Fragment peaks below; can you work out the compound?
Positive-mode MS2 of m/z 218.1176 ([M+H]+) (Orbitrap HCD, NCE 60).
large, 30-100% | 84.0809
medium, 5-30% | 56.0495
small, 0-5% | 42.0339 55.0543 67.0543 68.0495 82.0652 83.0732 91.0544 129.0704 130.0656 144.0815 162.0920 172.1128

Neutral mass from [M+H]+: 218.1176 - 1.0073 = 217.1103 Da.
Formula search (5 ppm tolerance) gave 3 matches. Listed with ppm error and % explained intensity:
C13H15NO2 +0.2 ppm, 100%
C6H15N7S -3.0 ppm, 97%
C8H16ClN5 +4.1 ppm, 98%
m/z 129.0704 unexplained by C8H16ClN5; explained by C13H15NO2 as C10H9+.
Preferred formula C13H15NO2 -- +0.2 ppm, RDBE 7, strongest fragment support.
Fragment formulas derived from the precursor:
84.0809 C5H10N+, loss of C8H6O2; tetrahydropyridinium (piperidine type)
82.0652 C5H8N+, loss of C8H8O2
56.0495 C3H6N+, loss of C10H10O2
Interpreted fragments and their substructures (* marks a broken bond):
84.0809 *C1CCCCN1*
82.0652 *C1CCCCN1*
Natural-product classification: Alkaloids / Lysine alkaloids / Quinolizidine alkaloids
The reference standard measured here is Securinine, C13H15NO2, O=C1C=C2C=CC3CC2(O1)C1CCCCN31.
